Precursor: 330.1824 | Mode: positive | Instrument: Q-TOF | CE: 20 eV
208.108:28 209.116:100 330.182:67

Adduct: [M+H]+
Candidate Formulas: C9H25FN7O3P (+3.3 ppm), C18H23N3O3 (+3.6 ppm), C10H27N5O5S (+5.6 ppm), C15H24F5NO (-8.1 ppm); 34 CHNOPSFCl formulas within 10 ppm
Formula: C18H23N3O3
Fragments: 208.108 C10H14N3O2+
Smiles: c12nnc(C(C)Oc3cccc(C)c3C)n1CCC(C(=O)OC)C2
Name: methyl 3-[1-(2,3-dimethylphenoxy)ethyl]-5H,6H,7H,8H-[1,2,4]triazolo[4,3-a]pyridine-7-carboxylate
